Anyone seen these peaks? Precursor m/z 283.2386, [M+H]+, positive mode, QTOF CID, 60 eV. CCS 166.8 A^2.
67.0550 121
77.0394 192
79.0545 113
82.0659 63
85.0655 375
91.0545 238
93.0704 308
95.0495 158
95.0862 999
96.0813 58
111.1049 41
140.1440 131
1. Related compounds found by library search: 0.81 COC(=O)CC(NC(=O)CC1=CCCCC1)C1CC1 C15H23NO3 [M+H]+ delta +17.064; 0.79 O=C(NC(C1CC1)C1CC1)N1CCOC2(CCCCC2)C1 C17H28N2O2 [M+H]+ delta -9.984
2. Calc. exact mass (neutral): 282.2307
3. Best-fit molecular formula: C16H30N2O2
4. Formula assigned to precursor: C16H31N2O2+
5. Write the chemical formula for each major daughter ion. 140.1440 C9H18N+; 95.0862 C7H11+; 95.0495 C6H7O+; 93.0704 C7H9+; 91.0545 C7H7+; 85.0655 C5H9O+; 77.0394 C6H5+; 67.0550 C5H7+
6. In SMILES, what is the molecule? COC1(CC(=O)NCC2(CN(C)C)CCCC2)CCC1
